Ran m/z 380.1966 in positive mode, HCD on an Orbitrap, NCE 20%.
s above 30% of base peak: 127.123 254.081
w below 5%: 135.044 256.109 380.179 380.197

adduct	[M+H]+
candidate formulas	C22H25N3O3 (-0.7 ppm), C19H29ClF3NO (+0.9 ppm), C16H30ClF4NO2 (-2.1 ppm), C12H26ClF4N7 (+5.0 ppm); 29 CHNOPSFCl formulas within 5 ppm
formula	C22H25N3O3
fragments	254.081 C15H12NO3+, 135.044 C8H7O2+, 127.123 C7H15N2+
diagnostic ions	135.044 = methylenedioxybenzyl or methoxybenzoyl
rdbe	12
smiles	COc1ccc(C(=O)Nc2ccccc2C(=O)N2CCN3CCCC3C2)cc1
